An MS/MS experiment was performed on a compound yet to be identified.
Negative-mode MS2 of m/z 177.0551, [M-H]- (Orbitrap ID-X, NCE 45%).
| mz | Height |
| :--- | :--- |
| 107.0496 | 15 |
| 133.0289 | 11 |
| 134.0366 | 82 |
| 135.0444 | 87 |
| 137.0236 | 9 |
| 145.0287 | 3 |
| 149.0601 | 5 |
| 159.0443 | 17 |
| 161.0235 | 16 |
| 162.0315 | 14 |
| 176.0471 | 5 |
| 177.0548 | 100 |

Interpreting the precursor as [M-H]- gives M = 177.0551 + 1.0073, i.e. 178.0624 Da.
Q: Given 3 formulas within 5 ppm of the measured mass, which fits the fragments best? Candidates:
C5H11ClN4O +1.3 ppm, 0%
C8H12F2S -2.3 ppm, 17%
C10H10O3 -3.5 ppm, 100%
Annotation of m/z 135.0444 as C8H7O2- requires C10H10O3; C8H12F2S cannot supply it.
With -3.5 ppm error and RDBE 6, C10H10O3 fits the fragments better than the alternatives.
Working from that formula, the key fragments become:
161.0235 C9H5O3-, loss of CH4
159.0443 C10H7O2-, loss of water (H2O)
135.0444 C8H7O2-, loss of C2H2O
134.0366 C8H6O2-, loss of C2H3O
107.0496 C7H7O-, loss of C3H2O2
Fragment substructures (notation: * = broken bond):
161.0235 *C(=O)C=Cc1ccc(O)c(O)c1
135.0444 *C=Cc1ccc(O)c(O)c1
134.0366 *C=Cc1ccc(O)c(O)c1
Verdict: Osmundacetone, formula C10H10O3, SMILES CC(=O)C=Cc1ccc(O)c(O)c1.
Any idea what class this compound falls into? Phenylpropanoids and polyketides / Cinnamic acids and derivatives
